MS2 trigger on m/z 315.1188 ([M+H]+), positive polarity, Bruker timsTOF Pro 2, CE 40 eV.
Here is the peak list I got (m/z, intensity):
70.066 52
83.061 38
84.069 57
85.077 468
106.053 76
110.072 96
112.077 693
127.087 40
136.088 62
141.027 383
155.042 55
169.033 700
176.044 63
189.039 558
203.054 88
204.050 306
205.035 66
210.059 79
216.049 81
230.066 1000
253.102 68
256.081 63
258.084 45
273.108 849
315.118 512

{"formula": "C12H13F3N6O", "smiles": "CC(=O)N1CCN(c2ccc3nnc(C(F)(F)F)n3n2)CC1", "name": "1-{4-[3-(trifluoromethyl)-[1,2,4]triazolo[4,3-b]pyridazin-6-yl]piperazin-1-yl}ethan-1-one"}
